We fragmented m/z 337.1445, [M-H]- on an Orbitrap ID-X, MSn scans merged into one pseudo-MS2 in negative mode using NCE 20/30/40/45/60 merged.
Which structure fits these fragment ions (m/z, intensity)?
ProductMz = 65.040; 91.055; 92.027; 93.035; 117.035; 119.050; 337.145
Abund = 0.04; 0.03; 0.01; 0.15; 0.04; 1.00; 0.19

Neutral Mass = 338.1518
Precursor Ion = C21H21O4-
Fragments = 119.050 C8H7O-, 117.035 C8H5O-, 93.035 C6H5O-, 65.040 C5H5-
Formula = C21H22O4
Rdbe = 11
Class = Linear 1,3-diarylpropanoids
Np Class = Shikimates and Phenylpropanoids / Flavonoids
Groups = ketone, phenol, methoxy, benzene ring, prenyl
Smiles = COc1ccc(C(=O)C=Cc2ccc(O)cc2)c(O)c1CC=C(C)C
Name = 4-Hydroxyderricin
Reported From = Angelica keiskei, Angelica archangelica
